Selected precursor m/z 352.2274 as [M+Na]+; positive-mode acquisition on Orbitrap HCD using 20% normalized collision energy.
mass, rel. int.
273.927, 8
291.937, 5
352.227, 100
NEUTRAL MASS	329.2386
FORMULA	C17H35NO3Si
